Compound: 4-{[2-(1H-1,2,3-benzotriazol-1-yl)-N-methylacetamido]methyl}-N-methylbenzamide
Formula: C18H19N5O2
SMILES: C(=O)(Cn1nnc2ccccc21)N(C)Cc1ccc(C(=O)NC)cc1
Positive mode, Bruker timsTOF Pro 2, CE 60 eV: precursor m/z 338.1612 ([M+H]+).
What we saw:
peaks = {77.039: (5.2, "C6H5+"), 89.040: (5.9, "C7H5+"), 90.047: (9.0, "C7H6+"), 91.055: (10.6, "C7H7+"), 103.018: (2.6, "C7H3O+"), 103.055: (4.8, "C8H7+"), 105.058: (2.7, "C7H7N+"), 106.066: (2.9, "C7H8N+"), 107.050: (6.3, "C7H7O+"), 117.058: (2.5, "C8H7N+"), 118.042: (9.4, "C6H4N3+"), 118.066: (3.3, "C8H8N+"), 119.074: (5.1, "C8H9N+"), 120.045: (2.2, "C7H6NO+"), 120.082: (100.0, "C8H10N+"), 145.029: 9.1, 146.061: (5.0, "C9H8NO+"), 148.077: (5.9, "C9H10NO+"), 163.086: (3.8, "C9H11N2O+"), 177.102: (3.5, "C10H13N2O+")}
